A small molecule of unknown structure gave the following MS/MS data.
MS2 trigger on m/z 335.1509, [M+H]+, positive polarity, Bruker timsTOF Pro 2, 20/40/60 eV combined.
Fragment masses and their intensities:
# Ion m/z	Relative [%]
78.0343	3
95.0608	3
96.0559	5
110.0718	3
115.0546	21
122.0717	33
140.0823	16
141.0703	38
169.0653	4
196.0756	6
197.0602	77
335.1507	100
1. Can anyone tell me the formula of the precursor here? C19H19N4O2+
2. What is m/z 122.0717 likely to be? C6H8N3+
3. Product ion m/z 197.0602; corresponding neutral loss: C6H10N4
4. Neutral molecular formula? C19H18N4O2
5. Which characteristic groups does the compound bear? amide, benzene ring
6. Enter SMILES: O=C(NC1CCc2ncnn2C1)c1ccc(Oc2ccccc2)cc1
